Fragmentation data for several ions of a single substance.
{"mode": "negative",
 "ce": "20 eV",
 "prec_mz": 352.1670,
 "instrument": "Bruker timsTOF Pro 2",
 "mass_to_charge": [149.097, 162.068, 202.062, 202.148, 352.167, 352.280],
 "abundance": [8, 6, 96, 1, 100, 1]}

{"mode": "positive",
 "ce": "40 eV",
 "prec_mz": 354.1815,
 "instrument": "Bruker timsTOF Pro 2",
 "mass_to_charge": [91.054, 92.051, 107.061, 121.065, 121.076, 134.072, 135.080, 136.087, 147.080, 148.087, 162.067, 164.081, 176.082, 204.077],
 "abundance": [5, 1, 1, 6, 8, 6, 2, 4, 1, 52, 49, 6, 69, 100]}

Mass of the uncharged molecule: 353.1743 from 352.1670 as [M-H]-, 353.1742 from 354.1815 as [M+H]+.
What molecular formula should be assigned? C20H23N3O3. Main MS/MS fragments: from the [M+H]+ precursor, 204.077 C10H10N3O2+, 176.082 C9H10N3O+, 162.067 C8H8N3O+, 148.087 C8H10N3+, 121.076 C7H9N2+. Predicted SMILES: Cc1ccnc2c1NC(=O)CN2C(=O)COc1ccccc1C(C)(C)C. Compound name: 4-[2-(2-tert-butylphenoxy)acetyl]-8-methyl-1H,2H,3H,4H-pyrido[2,3-b]pyrazin-2-one.
